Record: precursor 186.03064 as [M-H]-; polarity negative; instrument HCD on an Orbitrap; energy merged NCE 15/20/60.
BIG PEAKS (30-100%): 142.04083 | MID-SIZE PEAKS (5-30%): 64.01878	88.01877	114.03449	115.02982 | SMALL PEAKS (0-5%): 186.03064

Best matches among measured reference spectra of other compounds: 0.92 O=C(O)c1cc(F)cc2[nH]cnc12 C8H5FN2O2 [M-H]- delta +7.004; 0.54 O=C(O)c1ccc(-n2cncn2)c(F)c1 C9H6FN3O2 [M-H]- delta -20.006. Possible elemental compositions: C9H5N3O2 (-1.4 ppm), C6H9ClF3N (+1.9 ppm). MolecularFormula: C9H5N3O2. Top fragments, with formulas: 142.04083 C8H4N3-, 115.02982 C7H3N2-. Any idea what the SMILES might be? N#Cc1ccn2ncc(C(=O)O)c2c1.
